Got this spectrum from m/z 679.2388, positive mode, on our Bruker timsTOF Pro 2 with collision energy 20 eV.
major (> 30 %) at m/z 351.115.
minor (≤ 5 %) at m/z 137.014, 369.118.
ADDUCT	[2M+Na]+
FORMULA	C18H20N2O2S
SMILES	CC1(C)CC2(CC2C(=O)NCc2nccs2)c2ccccc2O1
